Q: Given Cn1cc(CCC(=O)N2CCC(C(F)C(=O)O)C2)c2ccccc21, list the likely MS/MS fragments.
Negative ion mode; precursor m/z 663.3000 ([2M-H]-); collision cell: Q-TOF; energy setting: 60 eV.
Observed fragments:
strong (>30%): 331.146 [C18H20FN2O3-] 267.150 [C17H19N2O-]
medium (5-30%): 311.139 [C18H19N2O3-] 201.105 184.077 [C12H10NO-] 158.098 [C11H12N-] 156.081 [C11H10N-] 146.062 [C6H9FNO2-] 97.029 [C5H5O2-]
weak (<5%): 109.029 [C6H5O2-]
